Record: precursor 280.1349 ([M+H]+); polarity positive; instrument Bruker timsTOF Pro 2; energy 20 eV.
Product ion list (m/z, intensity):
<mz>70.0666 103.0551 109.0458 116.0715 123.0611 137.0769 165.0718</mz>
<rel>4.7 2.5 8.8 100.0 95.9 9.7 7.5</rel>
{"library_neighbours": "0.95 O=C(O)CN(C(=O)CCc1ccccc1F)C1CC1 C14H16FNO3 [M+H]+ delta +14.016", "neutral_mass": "279.1271", "candidate_formulas": "C8H18FN7OS (-0.5 ppm), C15H18FNO3 (+2.0 ppm), C9H19FN5O2P (+5.7 ppm), C10H18F5NO2 (+6.6 ppm); 17 CHNOPSFCl formulas within 10 ppm", "formula": "C15H18FNO3", "smiles": "C(=O)(CC(C)c1ccccc1F)N(CC(=O)O)C1CC1"}
